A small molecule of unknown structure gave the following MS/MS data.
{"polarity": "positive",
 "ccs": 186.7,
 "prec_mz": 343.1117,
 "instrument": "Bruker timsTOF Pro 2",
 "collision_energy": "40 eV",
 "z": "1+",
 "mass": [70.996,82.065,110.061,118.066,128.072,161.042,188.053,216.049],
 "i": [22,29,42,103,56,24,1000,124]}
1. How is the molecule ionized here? [M+H]+
2. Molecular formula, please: C18H18N2O3S
3. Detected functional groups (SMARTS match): carboxylic acid, amide, benzene ring, piperidine, pyrrolidine, thiazole
4. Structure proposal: Cc1ccc(-c2nc(CC(=O)N3CC4C(C3)C4C(=O)O)cs2)cc1
5. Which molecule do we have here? (1R,5S,6R)-3-{2-[2-(4-methylphenyl)-1,3-thiazol-4-yl]acetyl}-3-azabicyclo[3.1.0]hexane-6-carboxylic acid
